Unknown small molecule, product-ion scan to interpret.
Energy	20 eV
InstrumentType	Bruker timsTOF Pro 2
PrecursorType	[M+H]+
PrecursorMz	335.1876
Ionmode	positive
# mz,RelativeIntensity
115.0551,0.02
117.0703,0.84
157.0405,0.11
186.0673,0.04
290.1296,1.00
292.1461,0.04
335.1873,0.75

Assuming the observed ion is [M+H]+, M is 335.1876 - 1.0073 = 334.1803 Da.
Mass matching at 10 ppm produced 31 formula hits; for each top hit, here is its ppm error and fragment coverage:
C20H22N4O +2.9 ppm, 100%
C10H20F2N10O +4.1 ppm, 92%
C15H22F4N4 +6.8 ppm, 92%
C13H19FN10 +7.5 ppm, 91%
A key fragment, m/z 157.0405, matches C9H5N2O+ derived from C20H22N4O and has no counterpart in C15H22F4N4.
Most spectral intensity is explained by C20H22N4O; it sits at +2.9 ppm with RDBE 12.
Sub-formulas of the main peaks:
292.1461 C18H18N3O+, loss of C2H5N
290.1296 C18H16N3O+, loss of dimethylamine or ethylamine (C2H7N)
186.0673 C10H8N3O+, loss of C10H15N
157.0405 C9H5N2O+, loss of C11H18N2
117.0703 C9H9+, loss of C11H14N4O
Fragment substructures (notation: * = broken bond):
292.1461 *Cc1ccc(CCNC(=O)c2ccc3nccnc3c2)cc1
290.1296 *Cc1ccc(CCNC(=O)c2ccc3nccnc3c2)cc1
186.0673 *CNC(=O)c1ccc2nccnc2c1
157.0405 *C(=O)c1ccc2nccnc2c1
The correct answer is N-(2-{4-[(dimethylamino)methyl]phenyl}ethyl)quinoxaline-6-carboxamide, C20H22N4O, SMILES N(C)(C)Cc1ccc(CCNC(=O)c2ccc3nccnc3c2)cc1.
